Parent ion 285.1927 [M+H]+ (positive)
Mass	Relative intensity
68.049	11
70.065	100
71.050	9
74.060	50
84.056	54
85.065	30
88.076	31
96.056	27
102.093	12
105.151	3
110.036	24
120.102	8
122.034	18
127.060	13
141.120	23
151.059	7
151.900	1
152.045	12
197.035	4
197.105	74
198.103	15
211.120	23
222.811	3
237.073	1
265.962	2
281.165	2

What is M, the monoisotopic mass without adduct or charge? 284.1848. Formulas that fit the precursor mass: C13H24N4O3 (+2.1 ppm), C11H26F2N4S (+2.8 ppm), C8H25ClN8O (+5.1 ppm), C11H21FN8 (-6.7 ppm); 7 CHNOPSFCl formulas within 10 ppm. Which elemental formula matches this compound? C13H24N4O3. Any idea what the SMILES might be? COCCC(CO)NC(=O)Nc1cnn(C(C)(C)C)c1. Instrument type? Bruker timsTOF Pro 2. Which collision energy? 40 eV. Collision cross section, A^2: 168.5.
